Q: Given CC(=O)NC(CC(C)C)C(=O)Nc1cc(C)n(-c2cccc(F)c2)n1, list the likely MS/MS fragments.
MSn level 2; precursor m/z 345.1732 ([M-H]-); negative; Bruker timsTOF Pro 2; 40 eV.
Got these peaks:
strong (>30%): 303.1619 [C16H20FN4O-] 190.0785 [C10H9FN3-]
medium (5-30%): 189.0709 154.0881 [C8H12NO2-] 110.0404
weak (<5%): 209.1427 159.0354 [C9H4FN2-] 154.0982 106.0398 [C5H4N3-]
